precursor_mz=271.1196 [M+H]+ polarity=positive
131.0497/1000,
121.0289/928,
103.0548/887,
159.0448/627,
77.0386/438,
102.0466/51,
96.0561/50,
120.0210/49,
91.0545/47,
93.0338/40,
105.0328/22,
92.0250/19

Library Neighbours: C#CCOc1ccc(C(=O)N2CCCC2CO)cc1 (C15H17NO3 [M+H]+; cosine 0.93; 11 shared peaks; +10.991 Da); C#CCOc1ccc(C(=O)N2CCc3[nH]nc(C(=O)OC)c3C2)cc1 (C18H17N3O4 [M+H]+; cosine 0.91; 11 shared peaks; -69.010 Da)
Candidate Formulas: C14H14N4O2 (+2.4 ppm), C11H18ClF3N2 (+4.7 ppm), C10H22O6S (-5.1 ppm), C8H16F2N4O4 (-6.1 ppm); 21 CHNOPSFCl formulas within 10 ppm
Formula: C14H14N4O2
Fragments: 159.0448 C10H7O2+; 131.0497 C9H7O+; 121.0289 C7H5O2+; 120.0210 C5H2N3O+; 103.0548 C8H7+; 102.0466 C8H6+; 96.0561 C4H6N3+; 77.0386 C6H5+
Diagnostic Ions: 105.0328 = benzoyl, 77.0386 = phenyl
Smiles: C#CCOc1ccc(C(=O)NCCc2nnc[nH]2)cc1
Instrument: Bruker timsTOF Pro 2
Collision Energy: 40 eV
Ccs: 168.7
